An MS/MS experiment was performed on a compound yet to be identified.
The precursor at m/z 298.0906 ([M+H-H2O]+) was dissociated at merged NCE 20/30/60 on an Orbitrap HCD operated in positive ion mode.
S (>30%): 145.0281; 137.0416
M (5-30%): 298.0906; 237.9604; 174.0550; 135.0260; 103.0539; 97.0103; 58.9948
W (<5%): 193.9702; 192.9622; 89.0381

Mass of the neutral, [M+H-H2O]+ basis: 298.0906 + 17.0033 = 315.0939 Da
Candidate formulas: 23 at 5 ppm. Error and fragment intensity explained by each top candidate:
C14H18FNO4S -0.5 ppm, 96%
C10H17N7OS2 +0.9 ppm, 94%
C8H19FN5O3PS +2.7 ppm, 94%
C17H17NO3S +3.1 ppm, 94%
Although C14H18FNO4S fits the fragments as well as C17H17NO3S does, the formula is C17H17NO3S (+3.1 ppm, RDBE 10).
Fragment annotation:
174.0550 C10H8NO2+, loss of C7H8S
145.0281 C9H5O2+, loss of C8H11NS
137.0416 C8H9S+, loss of C9H7NO2
103.0539 C8H7+, loss of C9H9NO2S
97.0103 C5H5S+, loss of C12H11NO2
Substructure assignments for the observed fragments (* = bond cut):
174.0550 *CNC(=O)c1cc2ccccc2o1
145.0281 *C(=O)c1cc2ccccc2o1
137.0416 *CC(*)(C)Cc1ccsc1
97.0103 *Cc1ccsc1
So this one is N-[2-hydroxy-2-methyl-3-(thiophen-3-yl)propyl]-1-benzofuran-2-carboxamide, C17H17NO3S, with SMILES CC(O)(CNC(=O)c1cc2ccccc2o1)Cc1ccsc1.
